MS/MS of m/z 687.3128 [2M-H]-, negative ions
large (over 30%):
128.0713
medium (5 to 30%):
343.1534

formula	C16H20N6O3
precursor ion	C32H39N12O6-
fragments	343.1534 C16H19N6O3-, 128.0713 C6H10NO2-
rdbe	10
smiles	Cc1cc(C)nc(-n2nccc2NC(=O)N2CCC(C)(C(=O)O)C2)n1
instrument	Bruker timsTOF Pro 2
collision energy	40 eV
ccs	242.1
